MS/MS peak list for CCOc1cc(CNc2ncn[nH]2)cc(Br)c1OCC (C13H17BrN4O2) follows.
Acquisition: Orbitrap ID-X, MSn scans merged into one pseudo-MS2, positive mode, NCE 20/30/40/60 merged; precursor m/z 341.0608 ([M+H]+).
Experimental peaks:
Dominant [above 30% of base peak] | 200.955	228.986 [C9H10BrO2+]	257.017 [C11H14BrO2+]
Intermediate [5-30%] | 53.002	65.038	94.041	121.028	97.051 [C3H5N4+]	76.031	341.060 [C13H18BrN4O2+]
Minor [below 5%] | 66.046	75.023	154.949	122.036	182.944 [C7H4BrO+]
